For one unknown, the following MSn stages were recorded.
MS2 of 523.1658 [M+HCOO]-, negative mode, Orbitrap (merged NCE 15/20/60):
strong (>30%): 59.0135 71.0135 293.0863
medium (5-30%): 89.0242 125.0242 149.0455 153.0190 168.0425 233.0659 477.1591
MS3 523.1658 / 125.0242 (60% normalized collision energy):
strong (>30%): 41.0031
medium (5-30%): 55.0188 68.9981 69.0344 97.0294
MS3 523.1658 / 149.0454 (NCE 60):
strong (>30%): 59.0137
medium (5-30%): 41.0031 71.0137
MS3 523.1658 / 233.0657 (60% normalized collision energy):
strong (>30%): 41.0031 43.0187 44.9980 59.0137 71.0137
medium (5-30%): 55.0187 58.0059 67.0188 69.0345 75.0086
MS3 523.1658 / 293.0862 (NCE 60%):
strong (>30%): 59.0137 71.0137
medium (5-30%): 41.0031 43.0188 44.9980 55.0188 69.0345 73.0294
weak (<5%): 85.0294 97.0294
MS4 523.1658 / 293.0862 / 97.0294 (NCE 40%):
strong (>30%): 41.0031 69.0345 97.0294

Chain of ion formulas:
C21H31O15-, minus C15H26O12 gives C6H5O3-
C21H31O15-, minus C16H22O10 gives C5H9O5-
C21H31O15-, minus C12H18O8 gives C9H13O7-
C21H31O15-, minus C10H14O6 gives C11H17O9-, minus C6H12O7 gives C5H5O2-
Q: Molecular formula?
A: C20H30O13
Q: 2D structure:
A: COc1cc(OC2OC(COC3OCC(O)C(O)C3O)C(O)C(O)C2O)cc(OC)c1OC
